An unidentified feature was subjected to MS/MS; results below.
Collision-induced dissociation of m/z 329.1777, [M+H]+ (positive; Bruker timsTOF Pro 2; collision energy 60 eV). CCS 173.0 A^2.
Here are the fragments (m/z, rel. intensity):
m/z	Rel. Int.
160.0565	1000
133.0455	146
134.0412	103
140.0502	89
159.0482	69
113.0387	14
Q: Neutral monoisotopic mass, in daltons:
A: 328.1699
Q: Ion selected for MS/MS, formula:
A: C18H22FN4O+
Q: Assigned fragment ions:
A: 160.0565 C10H7FN+; 159.0482 C10H6FN+
Q: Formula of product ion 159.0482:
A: C10H6FN+
Q: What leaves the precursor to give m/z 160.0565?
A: C8H15N3O
Q: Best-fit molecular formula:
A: C18H21FN4O
Q: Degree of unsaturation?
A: 10
Q: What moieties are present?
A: tertiary amine, urea, benzene ring, pyridine, piperidine, aryl fluoride
Q: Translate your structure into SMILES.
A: O=C1NCCN1C1CCN(Cc2ccc(F)c3cccnc23)CC1
